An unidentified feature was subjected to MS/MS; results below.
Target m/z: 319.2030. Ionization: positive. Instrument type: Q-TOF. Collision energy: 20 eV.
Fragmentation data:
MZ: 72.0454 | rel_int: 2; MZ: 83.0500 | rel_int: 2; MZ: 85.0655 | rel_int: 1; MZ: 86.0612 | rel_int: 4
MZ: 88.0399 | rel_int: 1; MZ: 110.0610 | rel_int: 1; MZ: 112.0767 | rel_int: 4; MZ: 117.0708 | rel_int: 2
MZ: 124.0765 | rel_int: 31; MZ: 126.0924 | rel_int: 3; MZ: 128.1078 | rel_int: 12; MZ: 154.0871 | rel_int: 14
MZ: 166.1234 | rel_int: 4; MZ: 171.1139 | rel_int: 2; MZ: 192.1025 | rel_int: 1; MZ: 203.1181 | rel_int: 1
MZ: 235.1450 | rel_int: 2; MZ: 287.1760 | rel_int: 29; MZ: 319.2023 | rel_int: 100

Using [M+H]+, the arithmetic 319.2030 - 1.0073 gives 318.1957 Da for M.
Against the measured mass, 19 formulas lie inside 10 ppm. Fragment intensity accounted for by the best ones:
C11H26N8OS +2.2 ppm, 96%
C18H26N2O3 +4.3 ppm, 100%
C13H27ClN6O +7.0 ppm, 95%
C12H27N6O2P +7.6 ppm, 98%
C11H23FN8O2 +9.2 ppm, 97%
The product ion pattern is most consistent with C18H26N2O3 (mass error +4.3 ppm, RDBE 7).
Assign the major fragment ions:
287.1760 C17H23N2O2+, loss of methanol (CH4O)
166.1234 C10H16NO+, loss of C8H11NO2
154.0871 C8H12NO2+, loss of C10H15NO
128.1078 C7H14NO+, loss of C11H13NO2
124.0765 C7H10NO+, loss of C11H17NO2
112.0767 C6H10NO+, loss of C12H17NO2
86.0612 C4H8NO+, loss of C14H19NO2
Substructures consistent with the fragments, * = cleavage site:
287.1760 *CC(Cc1ccccc1)NC(=O)N1CCOCC1C1CC1
166.1234 *NC(COC)Cc1ccccc1
154.0871 *C(=O)N1CCOCC1C1CC1
128.1078 *N1CCOCC1C1CC1
Solution: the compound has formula C18H26N2O3 and SMILES COCC(Cc1ccccc1)NC(=O)N1CCOCC1C1CC1.
